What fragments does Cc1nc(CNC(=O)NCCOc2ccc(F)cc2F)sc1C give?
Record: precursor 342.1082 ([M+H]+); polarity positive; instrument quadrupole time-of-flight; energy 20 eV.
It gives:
126.0377:999
143.0643:744
169.0435:860
174.0732:59
342.1093:208
CCS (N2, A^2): 175.5
